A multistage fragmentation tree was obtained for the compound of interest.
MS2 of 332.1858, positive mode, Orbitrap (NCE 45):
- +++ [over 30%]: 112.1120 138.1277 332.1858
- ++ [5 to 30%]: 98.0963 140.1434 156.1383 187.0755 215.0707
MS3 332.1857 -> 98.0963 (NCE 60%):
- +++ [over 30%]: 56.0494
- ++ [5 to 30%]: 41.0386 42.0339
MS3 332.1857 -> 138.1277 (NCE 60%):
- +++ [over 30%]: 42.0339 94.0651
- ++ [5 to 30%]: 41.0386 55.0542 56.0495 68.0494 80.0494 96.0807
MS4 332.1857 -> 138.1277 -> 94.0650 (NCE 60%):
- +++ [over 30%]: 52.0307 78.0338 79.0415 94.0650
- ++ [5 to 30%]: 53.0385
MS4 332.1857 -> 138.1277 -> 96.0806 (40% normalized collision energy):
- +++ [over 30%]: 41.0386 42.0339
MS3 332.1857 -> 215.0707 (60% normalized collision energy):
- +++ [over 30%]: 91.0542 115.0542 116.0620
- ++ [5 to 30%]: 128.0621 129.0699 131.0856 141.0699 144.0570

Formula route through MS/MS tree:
C19H26NO4+ -(C13H14O4)-> C6H12N+
C19H26NO4+ -(C10H10O4)-> C9H16N+ -(C3H8)-> C6H8N+
C19H26NO4+ -(C10H10O4)-> C9H16N+ -(C3H6)-> C6H10N+
C19H26NO4+ -(C6H15NO)-> C13H11O3+
Question: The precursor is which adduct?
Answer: [M+H]+
Question: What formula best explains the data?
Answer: C19H25NO4
Question: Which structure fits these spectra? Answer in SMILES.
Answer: Cc1cc(=O)oc2cc(OCC(O)CN3CCC(C)CC3)ccc12
